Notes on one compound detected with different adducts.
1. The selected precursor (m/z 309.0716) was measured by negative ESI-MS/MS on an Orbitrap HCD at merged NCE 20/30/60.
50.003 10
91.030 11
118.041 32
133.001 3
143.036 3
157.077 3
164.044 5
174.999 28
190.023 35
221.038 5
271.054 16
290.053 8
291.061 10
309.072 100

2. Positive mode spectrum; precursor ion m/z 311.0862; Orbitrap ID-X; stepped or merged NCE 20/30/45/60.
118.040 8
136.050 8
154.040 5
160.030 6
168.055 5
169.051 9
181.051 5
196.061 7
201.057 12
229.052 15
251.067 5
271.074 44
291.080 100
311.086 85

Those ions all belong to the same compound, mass 310.0789 from 309.0716 as [M-H]-, 310.0789 from 311.0862 as [M+H]+.
Q: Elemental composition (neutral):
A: C12H9F3N6O
Q: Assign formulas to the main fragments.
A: from the [M+H]+ precursor, 291.080 C12H9F2N6O+; 271.074 C12H8FN6O+; 251.067 C12H7N6O+; 118.040 C6H4N3+
Q: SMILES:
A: Cn1cc(NC(=O)c2ccc3nncn3c2)c(C(F)(F)F)n1
